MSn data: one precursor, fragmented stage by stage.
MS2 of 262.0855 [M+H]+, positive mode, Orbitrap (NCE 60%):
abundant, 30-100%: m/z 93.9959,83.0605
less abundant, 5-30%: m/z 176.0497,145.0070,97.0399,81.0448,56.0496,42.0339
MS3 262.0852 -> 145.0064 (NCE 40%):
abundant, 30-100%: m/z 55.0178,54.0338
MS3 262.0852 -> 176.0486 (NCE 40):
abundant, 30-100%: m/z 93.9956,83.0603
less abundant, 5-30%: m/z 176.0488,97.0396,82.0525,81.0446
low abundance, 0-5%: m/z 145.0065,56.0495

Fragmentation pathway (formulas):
C9H16N3O4S+ -(C5H11NO2)-> C4H5N2O2S+
C9H16N3O4S+ -(C4H6O2)-> C5H10N3O2S+
{"formula": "C9H15N3O4S", "smiles": "CN(C(C)(C)C(=O)O)S(=O)(=O)c1ccnn1C"}
